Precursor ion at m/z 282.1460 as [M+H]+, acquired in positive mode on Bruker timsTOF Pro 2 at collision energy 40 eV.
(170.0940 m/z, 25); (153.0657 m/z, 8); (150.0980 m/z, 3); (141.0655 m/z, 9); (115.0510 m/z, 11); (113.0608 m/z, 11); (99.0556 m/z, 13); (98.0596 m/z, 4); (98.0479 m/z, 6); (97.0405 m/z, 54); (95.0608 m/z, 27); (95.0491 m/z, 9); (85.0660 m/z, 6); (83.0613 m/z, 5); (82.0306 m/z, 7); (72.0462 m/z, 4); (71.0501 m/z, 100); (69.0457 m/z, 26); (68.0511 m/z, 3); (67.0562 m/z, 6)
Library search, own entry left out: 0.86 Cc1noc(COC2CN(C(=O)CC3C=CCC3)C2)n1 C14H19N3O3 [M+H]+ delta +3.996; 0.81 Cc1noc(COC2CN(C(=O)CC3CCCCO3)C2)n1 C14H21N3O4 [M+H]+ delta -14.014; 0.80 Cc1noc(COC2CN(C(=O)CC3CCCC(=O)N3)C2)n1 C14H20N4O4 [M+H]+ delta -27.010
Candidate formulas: C10H20FN3O5 (+0.1 ppm), C11H24FN3S2 (-3.0 ppm), C13H19N3O4 (+4.2 ppm), C13H20ClN5 (-7.1 ppm), C14H20FN3S (+9.0 ppm); 16 CHNOPSFCl formulas within 10 ppm
Empirical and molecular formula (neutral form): C13H19N3O4
Molecular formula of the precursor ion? C13H20N3O4+
Top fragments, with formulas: 97.0405 C4H5N2O+, 95.0608 C5H7N2+, 71.0501 C4H7O+
Rings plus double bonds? 6
Which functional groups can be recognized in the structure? amide
Proper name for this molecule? 1-{3-[(3-methyl-1,2,4-oxadiazol-5-yl)methoxy]azetidin-1-yl}-2-(oxolan-2-yl)ethan-1-one
Please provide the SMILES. Cc1noc(COC2CN(C(=O)CC3CCCO3)C2)n1
